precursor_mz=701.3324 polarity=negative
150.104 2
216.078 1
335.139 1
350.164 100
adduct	[2M-H]-
formula	C19H21N5O2
fragments	350.164 C19H20N5O2-
smiles	c1ccc(-c2cc(C(=O)N3CCC(c4ncc[nH]4)CC3)[nH]n2)cc1OC
instrument	Bruker timsTOF Pro 2
collision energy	20/40/60 eV combined
ccs	267.6
